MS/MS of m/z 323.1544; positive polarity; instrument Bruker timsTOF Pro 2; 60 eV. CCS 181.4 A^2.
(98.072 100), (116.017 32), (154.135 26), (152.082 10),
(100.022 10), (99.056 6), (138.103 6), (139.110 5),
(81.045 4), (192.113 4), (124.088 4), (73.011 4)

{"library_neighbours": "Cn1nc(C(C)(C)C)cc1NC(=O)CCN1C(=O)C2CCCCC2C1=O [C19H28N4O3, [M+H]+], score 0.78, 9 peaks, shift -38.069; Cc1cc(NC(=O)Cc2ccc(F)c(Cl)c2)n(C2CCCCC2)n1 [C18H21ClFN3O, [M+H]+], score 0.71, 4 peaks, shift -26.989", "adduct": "[M+H]+", "formula": "C15H22N4O2S", "fragments": "192.113 C10H14N3O+, 154.135 C8H16N3+, 152.082 C7H10N3O+, 138.103 C7H12N3+, 116.017 C4H6NOS+, 100.022 C4H6NS+, 98.072 C4H8N3+, 81.045 C4H5N2+", "rdbe": "7", "groups": "amide, pyrazole, thiazole", "smiles": "Cc1csc(=O)n1CCC(=O)Nc1cc(C(C)(C)C)nn1C", "name": "N-(3-tert-butyl-1-methyl-1H-pyrazol-5-yl)-3-(4-methyl-2-oxo-2,3-dihydro-1,3-thiazol-3-yl)propanamide"}
